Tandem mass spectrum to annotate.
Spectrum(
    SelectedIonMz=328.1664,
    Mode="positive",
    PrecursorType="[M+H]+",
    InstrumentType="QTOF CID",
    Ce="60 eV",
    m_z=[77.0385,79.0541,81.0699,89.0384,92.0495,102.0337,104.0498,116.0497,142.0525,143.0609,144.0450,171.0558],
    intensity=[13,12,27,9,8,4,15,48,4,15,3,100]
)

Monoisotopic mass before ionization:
327.1583
Precursor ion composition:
C18H22N3O3+
Fragmentation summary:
171.0558 C10H7N2O+, 143.0609 C9H7N2+, 104.0498 C7H6N+, 92.0495 C6H6N+, 89.0384 C7H5+, 81.0699 C6H9+, 79.0541 C6H7+, 77.0385 C6H5+
Lost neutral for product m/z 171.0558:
C8H15NO2
Do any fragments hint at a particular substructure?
77.0385 = phenyl
Anyone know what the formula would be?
C18H21N3O3
Total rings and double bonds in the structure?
10
Functional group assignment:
ester; amide; methoxy; benzene ring; imidazole
Please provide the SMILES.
COC(=O)C1CCC(NC(=O)c2cn(-c3ccccc3)cn2)CC1
